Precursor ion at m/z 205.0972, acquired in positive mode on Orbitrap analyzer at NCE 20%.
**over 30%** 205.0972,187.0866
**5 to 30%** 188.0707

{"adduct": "[M+H]+", "candidate_formulas": "C11H12N2O2 (+0.2 ppm), C6H13ClN6 (+4.4 ppm)", "formula": "C11H12N2O2", "precursor_ion": "C11H13N2O2+", "fragments": "188.0707 C11H10NO2+; 187.0866 C11H11N2O+", "neutral_losses": "H3N (ammonia) to 188.0707; H2O (water) to 187.0866", "rdbe": "7", "class": "Organoheterocyclic compounds > Diazanaphthalenes", "np_class": "Alkaloids / Anthranilic acid alkaloids / Quinazoline alkaloids", "groups": "alcohol, benzene ring, pyrimidine", "name": "Pegamine", "smiles": "OCCCc1nc(O)c2ccccc2n1", "main_family": "Nitrariaceae"}
